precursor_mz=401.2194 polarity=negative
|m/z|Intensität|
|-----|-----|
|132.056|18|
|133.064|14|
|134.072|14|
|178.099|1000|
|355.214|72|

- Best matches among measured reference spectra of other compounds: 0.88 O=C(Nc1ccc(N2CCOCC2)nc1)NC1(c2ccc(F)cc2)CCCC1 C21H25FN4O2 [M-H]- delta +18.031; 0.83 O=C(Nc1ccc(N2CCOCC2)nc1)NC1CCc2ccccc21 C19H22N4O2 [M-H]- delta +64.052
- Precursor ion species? [M+HCOO]-
- Candidate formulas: C20H28N4O2 (-0.1 ppm), C20H36OS2 (+1.2 ppm), C17H32ClF3N2 (+1.6 ppm), C13H28N10S (-2.0 ppm), C17H29FN4O3 (-3.3 ppm); 33 CHNOPSFCl formulas within 10 ppm
- Top-ranked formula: C20H28N4O2
- Product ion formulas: 355.214 C20H27N4O2-, 178.099 C9H12N3O-
- Best-matching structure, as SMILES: O=C(Nc1ccc(N2CCOCC2)nc1)NC12CC3CC(CC(C3)C1)C2
- Which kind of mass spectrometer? Bruker timsTOF Pro 2
- CE: 40 eV
- Collision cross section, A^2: 221.8
